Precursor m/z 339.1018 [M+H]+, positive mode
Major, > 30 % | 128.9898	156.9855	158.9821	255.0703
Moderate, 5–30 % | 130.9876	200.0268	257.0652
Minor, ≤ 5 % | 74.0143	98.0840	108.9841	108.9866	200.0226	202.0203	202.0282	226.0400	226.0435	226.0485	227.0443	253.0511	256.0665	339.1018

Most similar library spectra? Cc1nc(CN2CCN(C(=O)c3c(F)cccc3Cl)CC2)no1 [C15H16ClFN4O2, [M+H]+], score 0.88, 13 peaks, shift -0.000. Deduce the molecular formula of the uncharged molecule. C15H16ClFN4O2. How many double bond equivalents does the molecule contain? 9. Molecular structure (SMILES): Cc1nc(CN2CCN(C(=O)c3ccc(Cl)c(F)c3)CC2)no1. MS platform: Bruker timsTOF Pro 2. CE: stepped 20/40/60 eV. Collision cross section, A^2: 184.5.
